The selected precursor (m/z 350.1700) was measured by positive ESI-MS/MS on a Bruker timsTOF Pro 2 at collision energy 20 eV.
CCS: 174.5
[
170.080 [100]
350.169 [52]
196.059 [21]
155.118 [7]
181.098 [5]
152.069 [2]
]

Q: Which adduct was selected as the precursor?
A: [M+NH4]+
Q: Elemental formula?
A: C17H20N2O5
Q: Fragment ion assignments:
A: 196.059 C9H10NO4+, 170.080 C8H12NO3+, 155.118 C8H15N2O+
Q: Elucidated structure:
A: Cc1ccc(N2CCC(C(=O)N3CCOC(C(=O)O)C3)C2=O)cc1
